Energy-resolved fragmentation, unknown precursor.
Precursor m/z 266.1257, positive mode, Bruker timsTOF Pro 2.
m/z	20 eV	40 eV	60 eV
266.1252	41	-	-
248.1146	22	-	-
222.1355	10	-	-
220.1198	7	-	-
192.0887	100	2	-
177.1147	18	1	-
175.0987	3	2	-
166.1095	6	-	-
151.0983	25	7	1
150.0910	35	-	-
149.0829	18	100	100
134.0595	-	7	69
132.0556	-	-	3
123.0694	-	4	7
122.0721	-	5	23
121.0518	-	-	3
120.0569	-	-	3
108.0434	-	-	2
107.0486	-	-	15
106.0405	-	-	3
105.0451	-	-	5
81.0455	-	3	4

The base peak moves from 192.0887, C8H10N5O+, at the lowest energy to 149.0829, C7H9N4+, at the highest.
adduct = [M+H]+
fragments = 248.1146 C11H14N5O2+, 192.0887 C8H10N5O+, 151.0983 C7H11N4+, 149.0829 C7H9N4+
formula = C11H15N5O3
name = 2-({4-ethyl-6-methyl-1H,6H-[1,2]diazolo[3,4-c]pyrazol-3-yl}carbamoyl)-2-methylacetic acid
smiles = CCc1nn(C)c2[nH]nc(NC(=O)C(C)C(=O)O)c12
